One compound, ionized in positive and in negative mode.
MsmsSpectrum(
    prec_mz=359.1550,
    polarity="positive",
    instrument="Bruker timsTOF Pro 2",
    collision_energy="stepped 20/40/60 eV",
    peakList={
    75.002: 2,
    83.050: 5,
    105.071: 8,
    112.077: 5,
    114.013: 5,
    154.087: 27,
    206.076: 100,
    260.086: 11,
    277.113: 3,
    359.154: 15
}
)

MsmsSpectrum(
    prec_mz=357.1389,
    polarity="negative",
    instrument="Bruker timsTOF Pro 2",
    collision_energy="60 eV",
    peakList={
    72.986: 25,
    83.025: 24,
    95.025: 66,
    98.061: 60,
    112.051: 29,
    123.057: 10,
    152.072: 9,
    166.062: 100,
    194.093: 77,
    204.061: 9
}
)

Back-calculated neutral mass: 358.1477 from 359.1550 as [M+H]+; 358.1462 from 357.1389 as [M-H]-.
formula: C18H22N4O2S
fragments: from the [M-H]- precursor, 152.072 C8H10NO2-, 123.057 C6H7N2O-, 98.061 C5H8NO-, 95.025 C4H3N2O-, 83.025 C3H3N2O-
smiles: Cc1ccc(Cc2nnc(NC(=O)CCNC(=O)C3CCC3)s2)cc1
